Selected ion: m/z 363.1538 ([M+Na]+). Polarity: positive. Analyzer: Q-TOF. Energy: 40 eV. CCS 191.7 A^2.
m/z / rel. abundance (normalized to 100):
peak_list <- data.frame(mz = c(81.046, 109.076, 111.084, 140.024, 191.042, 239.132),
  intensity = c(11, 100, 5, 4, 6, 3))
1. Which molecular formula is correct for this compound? C17H20N6O2
2. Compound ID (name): 3-(1H-pyrazol-1-yl)propyl 1-(4,6-dimethylpyrimidin-2-yl)-3-methyl-1H-pyrazole-4-carboxylate
3. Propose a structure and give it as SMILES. Cc1cc(C)nc(-n2cc(C(=O)OCCCn3cccn3)c(C)n2)n1
